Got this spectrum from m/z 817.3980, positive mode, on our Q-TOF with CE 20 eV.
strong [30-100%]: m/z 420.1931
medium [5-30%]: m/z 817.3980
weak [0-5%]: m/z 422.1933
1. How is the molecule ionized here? [2M+Na]+
2. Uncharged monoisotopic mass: 397.2035
3. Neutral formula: C19H31N3O4S
4. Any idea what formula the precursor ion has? C38H62N6NaO8S2+
5. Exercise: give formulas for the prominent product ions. 420.1931 C19H31N3NaO4S+
